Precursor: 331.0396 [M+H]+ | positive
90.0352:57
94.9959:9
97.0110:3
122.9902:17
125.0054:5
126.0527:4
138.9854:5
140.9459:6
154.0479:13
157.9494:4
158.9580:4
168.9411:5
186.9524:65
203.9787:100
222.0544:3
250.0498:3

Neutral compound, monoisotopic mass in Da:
330.0320
MolecularFormula:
C10H13F3N2O3S2
Can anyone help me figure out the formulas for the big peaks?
203.9787 C6H6NO3S2+, 186.9524 C6H3O3S2+, 154.0479 C5H7F3NO+, 140.9459 C5HOS2+, 122.9902 C6H3OS+
Unsaturation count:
4
Structure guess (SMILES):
Cc1cc(S(N)(=O)=O)sc1C(=O)N(C)CCC(F)(F)F
Name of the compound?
N,3-dimethyl-5-sulfamoyl-N-(3,3,3-trifluoropropyl)thiophene-2-carboxamide
Instrument:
Bruker timsTOF Pro 2
Which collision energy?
40 eV
Collision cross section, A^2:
165.4
